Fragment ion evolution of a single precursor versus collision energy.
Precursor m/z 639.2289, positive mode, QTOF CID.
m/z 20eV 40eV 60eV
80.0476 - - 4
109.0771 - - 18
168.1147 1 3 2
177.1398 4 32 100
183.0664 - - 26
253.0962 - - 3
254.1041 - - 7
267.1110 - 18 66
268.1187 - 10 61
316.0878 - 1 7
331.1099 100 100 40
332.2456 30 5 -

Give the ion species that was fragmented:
[2M+Na]+
Top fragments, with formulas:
267.1110 C14H16N2NaO2+
Formula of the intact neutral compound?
C15H20N2O3S
Annotated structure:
C(C)(CS(C)=O)NC(=O)Cc1c[nH]c2ccc(OC)cc12
